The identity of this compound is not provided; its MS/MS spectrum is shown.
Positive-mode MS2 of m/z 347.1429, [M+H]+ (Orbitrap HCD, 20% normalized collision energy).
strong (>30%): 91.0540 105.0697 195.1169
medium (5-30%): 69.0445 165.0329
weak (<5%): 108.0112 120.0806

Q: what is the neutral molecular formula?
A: C18H22N2O3S
Q: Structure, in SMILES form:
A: Cc1ccc(CNC(=O)CN(Cc2ccccc2)S(C)(=O)=O)cc1
